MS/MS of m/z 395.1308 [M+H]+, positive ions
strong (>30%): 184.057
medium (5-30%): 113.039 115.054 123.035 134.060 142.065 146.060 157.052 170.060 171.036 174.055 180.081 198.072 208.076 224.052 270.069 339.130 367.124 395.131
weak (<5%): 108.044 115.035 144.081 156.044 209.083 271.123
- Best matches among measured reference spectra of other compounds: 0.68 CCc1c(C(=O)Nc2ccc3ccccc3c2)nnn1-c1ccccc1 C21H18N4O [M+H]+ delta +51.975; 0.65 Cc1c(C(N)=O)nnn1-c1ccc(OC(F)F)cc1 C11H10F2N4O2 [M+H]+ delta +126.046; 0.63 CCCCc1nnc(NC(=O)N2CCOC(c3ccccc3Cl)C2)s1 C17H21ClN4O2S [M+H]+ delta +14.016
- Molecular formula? C21H16F2N4O2
- Which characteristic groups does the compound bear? amide; benzene ring
- Proposed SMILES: Cc1c(C(=O)Nc2cccc3ccccc23)nnn1-c1ccc(OC(F)F)cc1
- Which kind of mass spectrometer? Orbitrap ID-X
- Energy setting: NCE 20/30/60 merged
